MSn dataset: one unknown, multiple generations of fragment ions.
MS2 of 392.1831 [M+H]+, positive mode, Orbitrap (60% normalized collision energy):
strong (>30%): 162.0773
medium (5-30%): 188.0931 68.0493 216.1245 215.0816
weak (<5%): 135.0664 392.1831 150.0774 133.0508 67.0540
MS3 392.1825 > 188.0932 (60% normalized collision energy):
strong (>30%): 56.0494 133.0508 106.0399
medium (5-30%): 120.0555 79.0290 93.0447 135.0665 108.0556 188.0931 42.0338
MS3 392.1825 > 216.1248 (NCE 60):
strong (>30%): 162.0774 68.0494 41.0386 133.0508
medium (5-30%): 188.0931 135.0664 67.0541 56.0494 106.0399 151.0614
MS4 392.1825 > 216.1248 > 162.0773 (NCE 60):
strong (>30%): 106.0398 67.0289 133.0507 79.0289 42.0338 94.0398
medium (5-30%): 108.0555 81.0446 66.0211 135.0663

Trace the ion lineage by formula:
C20H22N7O2+ -(C11H12N2O2)-> C9H10N5+
C20H22N7O2+ -(C9H8N2O2)-> C11H14N5+ -(C4H6)-> C7H8N5+
Formula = C20H21N7O2
Smiles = Cn1cnc2ncnc(N3CCC(N4CC(=O)N(c5ccccc5)C4=O)CC3)c21
Name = 1-[1-(7-methyl-7H-purin-6-yl)piperidin-4-yl]-3-phenylimidazolidine-2,4-dione
